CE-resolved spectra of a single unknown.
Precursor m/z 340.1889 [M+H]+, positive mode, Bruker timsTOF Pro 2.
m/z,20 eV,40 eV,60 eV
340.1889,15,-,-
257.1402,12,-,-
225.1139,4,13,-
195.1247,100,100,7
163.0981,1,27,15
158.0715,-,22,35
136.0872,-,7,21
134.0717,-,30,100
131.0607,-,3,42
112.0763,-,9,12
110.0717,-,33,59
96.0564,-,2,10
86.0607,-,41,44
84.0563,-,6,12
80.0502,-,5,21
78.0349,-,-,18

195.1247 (C9H15N4O+) is most intense at low collision energy but is overtaken by 134.0717 (C7H8N3+) at high collision energy.
Assign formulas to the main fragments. 257.1402 C14H17N4O+, 225.1139 C13H13N4+, 195.1247 C9H15N4O+, 163.0981 C8H11N4+, 158.0715 C9H8N3+, 136.0872 C7H10N3+, 134.0717 C7H8N3+, 112.0763 C6H10NO+
Predicted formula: C17H21N7O
Predicted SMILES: COC1CC(c2nc(C)n[nH]2)N(Cc2ncnn2-c2ccccc2)C1
